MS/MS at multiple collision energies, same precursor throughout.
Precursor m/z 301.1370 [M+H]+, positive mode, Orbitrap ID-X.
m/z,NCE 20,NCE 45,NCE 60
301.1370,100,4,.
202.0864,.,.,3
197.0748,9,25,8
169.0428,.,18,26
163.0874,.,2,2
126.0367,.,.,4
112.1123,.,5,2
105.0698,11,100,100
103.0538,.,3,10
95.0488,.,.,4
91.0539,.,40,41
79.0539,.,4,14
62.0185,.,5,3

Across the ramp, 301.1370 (C17H21N2OS+) is the base peak at the low end and 105.0698 (C8H9+) at the high end.
1. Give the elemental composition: C17H20N2OS
2. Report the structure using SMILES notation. CCSc1nc(=O)n(CCc2ccccc2)c2c1CCC2
3. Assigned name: 4-(ethylsulfanyl)-1-(2-phenylethyl)-1,5,6,7-tetrahydro-2H-cyclopenta[d]pyrimidin-2-one
